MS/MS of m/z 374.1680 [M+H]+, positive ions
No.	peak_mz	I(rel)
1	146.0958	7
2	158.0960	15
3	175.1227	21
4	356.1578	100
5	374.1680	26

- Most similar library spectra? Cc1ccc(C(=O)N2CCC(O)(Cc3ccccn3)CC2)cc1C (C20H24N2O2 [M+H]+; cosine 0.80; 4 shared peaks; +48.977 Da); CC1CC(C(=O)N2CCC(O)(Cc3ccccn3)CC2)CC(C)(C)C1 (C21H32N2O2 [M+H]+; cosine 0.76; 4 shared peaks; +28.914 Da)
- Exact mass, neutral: 373.1613
- Formulas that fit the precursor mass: C17H22F3N3O3 (-1.6 ppm), C10H19F4N9O2 (+2.5 ppm), C18H26F2NO3P (-3.0 ppm), C10H22F3N9OS (-3.5 ppm); 40 CHNOPSFCl formulas within 5 ppm
- Which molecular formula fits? C17H22F3N3O3
- Assigned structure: CC(C)(NC(=O)C(F)(F)F)C(=O)N1CCC(O)(Cc2ccccn2)CC1
- MS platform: Orbitrap ID-X
- CE: NCE 20
